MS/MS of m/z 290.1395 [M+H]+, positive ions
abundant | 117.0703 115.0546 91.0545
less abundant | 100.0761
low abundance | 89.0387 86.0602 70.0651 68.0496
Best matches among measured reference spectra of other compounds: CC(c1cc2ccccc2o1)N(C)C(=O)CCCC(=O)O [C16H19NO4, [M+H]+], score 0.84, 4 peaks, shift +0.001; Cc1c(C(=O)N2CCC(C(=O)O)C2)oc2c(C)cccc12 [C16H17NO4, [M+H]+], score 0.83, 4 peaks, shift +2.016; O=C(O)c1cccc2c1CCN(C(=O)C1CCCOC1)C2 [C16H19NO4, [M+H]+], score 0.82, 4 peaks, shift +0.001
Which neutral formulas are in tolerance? C9H16F5N5 (-1.3 ppm), C16H19NO4 (+2.8 ppm), C7H18F3N7S (+8.9 ppm); 23 CHNOPSFCl formulas within 10 ppm
Molecular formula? C16H19NO4
Propose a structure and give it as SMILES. COC1(C(=O)O)CCN(C(=O)C2Cc3ccccc3C2)C1
Molecule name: 1-(2,3-dihydro-1H-indene-2-carbonyl)-3-methoxypyrrolidine-3-carboxylic acid
Which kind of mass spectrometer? Bruker timsTOF Pro 2
CE: 60 eV
CCS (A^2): 167.0
